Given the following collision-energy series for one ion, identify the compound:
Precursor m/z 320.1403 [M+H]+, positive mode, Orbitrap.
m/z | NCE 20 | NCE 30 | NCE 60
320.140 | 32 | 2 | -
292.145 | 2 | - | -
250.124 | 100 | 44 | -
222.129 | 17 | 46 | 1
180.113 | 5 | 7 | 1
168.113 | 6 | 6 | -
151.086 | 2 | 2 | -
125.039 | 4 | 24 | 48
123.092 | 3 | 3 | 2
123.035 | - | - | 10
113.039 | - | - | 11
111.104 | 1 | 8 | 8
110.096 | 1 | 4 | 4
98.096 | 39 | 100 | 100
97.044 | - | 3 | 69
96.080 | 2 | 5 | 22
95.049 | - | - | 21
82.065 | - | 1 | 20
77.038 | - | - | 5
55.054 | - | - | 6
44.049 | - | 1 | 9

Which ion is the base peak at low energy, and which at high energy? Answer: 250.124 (C14H17FNO2+) and 98.096 (C6H12N+), respectively.
Give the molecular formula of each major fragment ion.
250.124 C14H17FNO2+; 222.129 C13H17FNO+; 125.039 C7H6FO+; 113.039 C6H6FO+; 98.096 C6H12N+; 97.044 C6H6F+; 96.080 C6H10N+; 95.049 C6H7O+
Predicted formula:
C16H18FN3O3
What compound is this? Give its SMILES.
O=C(COc1ccccc1F)N1CCCCCC1c1ncon1
